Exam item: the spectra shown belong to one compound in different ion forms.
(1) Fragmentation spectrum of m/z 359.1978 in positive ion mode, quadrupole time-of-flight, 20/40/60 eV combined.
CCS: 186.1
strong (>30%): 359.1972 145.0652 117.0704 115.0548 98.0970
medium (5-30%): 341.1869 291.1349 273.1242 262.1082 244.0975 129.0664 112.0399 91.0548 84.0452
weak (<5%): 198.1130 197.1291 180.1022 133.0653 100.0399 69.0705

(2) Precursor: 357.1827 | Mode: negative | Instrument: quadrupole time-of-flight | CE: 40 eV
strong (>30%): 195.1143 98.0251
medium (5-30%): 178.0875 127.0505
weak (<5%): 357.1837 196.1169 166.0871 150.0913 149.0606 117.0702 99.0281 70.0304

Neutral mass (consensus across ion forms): 358.1905 from 359.1978 as [M+H]+, 358.1900 from 357.1827 as [M-H]-
{"formula": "C20H26N2O4", "fragments": "from the [M-H]- precursor, 195.1143 C10H15N2O2-, 178.0875 C10H12NO2-, 127.0505 C5H7N2O2-, 98.0251 C4H4NO2-", "smiles": "O=C(O)C(CNC(=O)C1CC(=O)N(C2CCCC2)C1)Cc1ccccc1"}
